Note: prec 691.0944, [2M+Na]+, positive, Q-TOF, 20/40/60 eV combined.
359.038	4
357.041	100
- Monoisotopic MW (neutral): 334.0520
- Elemental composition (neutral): C16H12ClFN2O3
- What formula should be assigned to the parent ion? C32H24Cl2F2N4NaO6+
